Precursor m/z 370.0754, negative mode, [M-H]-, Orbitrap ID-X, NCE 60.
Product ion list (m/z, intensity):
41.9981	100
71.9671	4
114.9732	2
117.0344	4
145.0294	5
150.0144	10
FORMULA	C19H17NO5S
RDBE	12
CLASS	Organic oxygen compounds > Organooxygen compounds > Carbonyl compounds
SMILES	COc1cccc(C(=O)COc2ccc(CC3SC(=O)NC3=O)cc2)c1
